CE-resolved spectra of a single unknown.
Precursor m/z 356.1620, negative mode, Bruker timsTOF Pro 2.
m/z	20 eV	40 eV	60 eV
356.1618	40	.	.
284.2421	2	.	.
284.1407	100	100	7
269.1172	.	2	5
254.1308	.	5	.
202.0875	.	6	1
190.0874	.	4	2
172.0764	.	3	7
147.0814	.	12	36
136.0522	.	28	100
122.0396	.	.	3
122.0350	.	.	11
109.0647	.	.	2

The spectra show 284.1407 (C16H18N3O2-) as the strongest signal at low energy, with 136.0522 (C6H6N3O-) taking its place at high energy.
{"adduct": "[M-H]-", "fragments": "284.1407 C16H18N3O2-, 147.0814 C10H11O-, 136.0522 C6H6N3O-", "formula": "C19H23N3O4", "smiles": "Cc1nn(CCC(=O)O)c(C)c1NC(=O)c1cccc(C2CCOC2)c1"}
